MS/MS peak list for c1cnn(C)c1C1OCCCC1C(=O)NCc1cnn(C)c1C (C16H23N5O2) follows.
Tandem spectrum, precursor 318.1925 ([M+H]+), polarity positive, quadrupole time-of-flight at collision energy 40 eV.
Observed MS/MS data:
High (over 30%) | 109.0764
Mid (5 to 30%) | 148.0872
Low (up to 5%) | 97.0763 133.0637 149.1081 167.1184
Collision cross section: 167.4
